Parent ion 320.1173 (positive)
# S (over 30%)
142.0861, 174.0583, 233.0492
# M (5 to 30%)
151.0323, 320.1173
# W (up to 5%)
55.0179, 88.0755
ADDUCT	[M+H]+
CANDIDATE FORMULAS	C13H19ClFN3O3 (+0.4 ppm), C14H17N5O2S (-0.9 ppm), C9H21NO11 (-4.5 ppm), C15H18N3O3P (+4.5 ppm); 27 CHNOPSFCl formulas within 5 ppm
FORMULA	C14H17N5O2S
PRECURSOR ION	C14H18N5O2S+
FRAGMENTS	233.0492 C10H9N4OS+, 174.0583 C7H12NO2S+, 142.0861 C7H12NO2+
RDBE	9
SMILES	O=C(CCSc1nnnn1-c1ccccc1)N1CCOCC1
INSTRUMENT	Orbitrap ID-X
COLLISION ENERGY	NCE 15
